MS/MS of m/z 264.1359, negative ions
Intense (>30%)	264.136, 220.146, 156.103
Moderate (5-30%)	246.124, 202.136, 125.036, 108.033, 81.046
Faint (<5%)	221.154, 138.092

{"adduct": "[M-H]-", "neutral_mass": "265.1426", "formula": "C13H19N3O3", "fragments": "246.124 C13H16N3O2-, 220.146 C12H18N3O-, 202.136 C12H16N3-, 156.103 C8H14NO2-, 108.033 C5H4N2O-, 81.046 C4H5N2-", "smiles": "Cc1nc(C(=O)N2CCCCC2CCC(=O)O)c[nH]1", "instrument": "Bruker timsTOF Pro 2", "collision_energy": "stepped 20/40/60 eV", "ccs": "162.3"}
